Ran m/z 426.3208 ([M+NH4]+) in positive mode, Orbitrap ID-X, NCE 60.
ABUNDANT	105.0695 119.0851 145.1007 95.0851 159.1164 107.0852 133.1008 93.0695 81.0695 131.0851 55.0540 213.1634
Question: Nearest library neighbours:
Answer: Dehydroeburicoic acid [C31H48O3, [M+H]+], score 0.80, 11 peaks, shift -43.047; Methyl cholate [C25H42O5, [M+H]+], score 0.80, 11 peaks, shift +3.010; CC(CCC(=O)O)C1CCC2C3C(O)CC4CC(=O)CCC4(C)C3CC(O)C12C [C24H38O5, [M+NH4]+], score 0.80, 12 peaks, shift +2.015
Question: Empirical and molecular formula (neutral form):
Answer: C24H40O5
Question: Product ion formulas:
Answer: 159.1164 C12H15+, 145.1007 C11H13+, 133.1008 C10H13+, 119.0851 C9H11+, 107.0852 C8H11+, 105.0695 C8H9+, 95.0851 C7H11+, 93.0695 C7H9+
Question: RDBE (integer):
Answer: 5
Question: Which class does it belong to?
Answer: Steroids and steroid derivatives / Bile acids, alcohols and derivatives
Question: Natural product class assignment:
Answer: Terpenoids / Steroids / Cholane steroids
Question: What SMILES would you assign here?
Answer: CC(CCC(=O)O)C1CCC2C3C(O)CC4CC(O)CCC4(C)C3CC(O)C12C
Question: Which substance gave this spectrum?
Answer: cholic acid
